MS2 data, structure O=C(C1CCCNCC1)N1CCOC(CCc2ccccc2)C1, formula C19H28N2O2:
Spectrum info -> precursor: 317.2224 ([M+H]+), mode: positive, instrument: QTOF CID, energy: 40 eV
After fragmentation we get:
mz,intensity,formula
126.0922,999,C7H12NO+
98.0970,200,C6H12N+
131.0863,110,C10H11+
192.1391,105,C12H18NO+
108.0815,45,C7H10N+
109.0656,37,C7H9O+
91.0551,20,C7H7+
